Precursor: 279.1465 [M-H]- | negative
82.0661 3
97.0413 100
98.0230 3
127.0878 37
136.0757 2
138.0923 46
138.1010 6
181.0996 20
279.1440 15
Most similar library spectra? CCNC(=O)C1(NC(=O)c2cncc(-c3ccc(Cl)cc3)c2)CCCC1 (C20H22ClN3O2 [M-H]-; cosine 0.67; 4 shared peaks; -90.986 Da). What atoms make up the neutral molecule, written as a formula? C13H20N4O3. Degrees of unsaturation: 6. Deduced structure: c1(C)cc(NC(=O)CCN2CCCCC2C(N)=O)no1. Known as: 1-{2-[(5-methyl-1,2-oxazol-3-yl)carbamoyl]ethyl}piperidine-2-carboxamide. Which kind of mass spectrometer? Bruker timsTOF Pro 2. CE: 20 eV. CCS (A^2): 168.7.
